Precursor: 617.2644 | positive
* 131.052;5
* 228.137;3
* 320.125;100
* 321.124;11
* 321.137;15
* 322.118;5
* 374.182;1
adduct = [2M+Na]+
formula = C18H19NO3
smiles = Cc1occc1C(=O)NC1CC2(CCC2)Oc2ccccc21
name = N-{3,4-dihydrospiro[1-benzopyran-2,1'-cyclobutan]-4-yl}-2-methylfuran-3-carboxamide
instrument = Bruker timsTOF Pro 2
collision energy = 20/40/60 eV combined
